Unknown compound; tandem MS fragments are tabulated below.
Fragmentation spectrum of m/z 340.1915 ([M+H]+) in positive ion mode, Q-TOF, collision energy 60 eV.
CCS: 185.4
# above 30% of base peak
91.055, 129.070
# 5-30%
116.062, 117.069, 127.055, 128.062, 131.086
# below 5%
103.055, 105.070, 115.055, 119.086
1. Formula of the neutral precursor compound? C21H25NO3
2. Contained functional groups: amide, alcohol, benzene ring
3. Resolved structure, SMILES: OC(Cc1ccccc1)C(C)NC(=O)C1(O)CCc2ccccc2C1
4. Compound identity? 2-hydroxy-N-(3-hydroxy-4-phenylbutan-2-yl)-1,2,3,4-tetrahydronaphthalene-2-carboxamide
